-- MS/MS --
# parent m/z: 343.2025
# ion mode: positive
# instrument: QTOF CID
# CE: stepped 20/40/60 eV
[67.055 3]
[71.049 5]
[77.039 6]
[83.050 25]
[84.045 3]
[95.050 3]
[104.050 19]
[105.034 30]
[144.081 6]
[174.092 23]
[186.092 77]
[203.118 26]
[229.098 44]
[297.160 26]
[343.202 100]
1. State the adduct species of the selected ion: [M+H]+
2. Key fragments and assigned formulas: 229.098 C13H13N2O2+; 186.092 C12H12NO+; 105.034 C7H5O+
3. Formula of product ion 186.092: C12H12NO+
4. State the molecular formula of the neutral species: C20H26N2O3
5. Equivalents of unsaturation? 9
6. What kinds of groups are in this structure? amide; benzene ring
7. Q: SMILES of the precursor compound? CCOC1CC(CC(=O)NCCc2nc(-c3ccccc3)oc2C)C1
